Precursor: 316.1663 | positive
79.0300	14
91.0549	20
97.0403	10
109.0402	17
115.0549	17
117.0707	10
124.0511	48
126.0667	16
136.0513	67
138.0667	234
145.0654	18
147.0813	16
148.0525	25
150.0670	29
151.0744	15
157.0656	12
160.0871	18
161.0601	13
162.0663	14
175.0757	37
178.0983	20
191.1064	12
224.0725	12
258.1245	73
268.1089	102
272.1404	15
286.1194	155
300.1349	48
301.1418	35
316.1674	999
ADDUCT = [M+H]+
NEUTRAL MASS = 315.1583
FORMULA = C17H21N3O3
FRAGMENTS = 286.1194 C15H16N3O3+; 268.1089 C15H14N3O2+; 138.0667 C6H8N3O+
GROUPS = methoxy, benzene ring, pyrrolidine, pyrimidine
SMILES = COc1cc(N2CCC(c3cccc(OC)c3OC)C2)ncn1
INSTRUMENT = Bruker timsTOF Pro 2
COLLISION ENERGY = 20/40/60 eV combined
CCS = 177.5
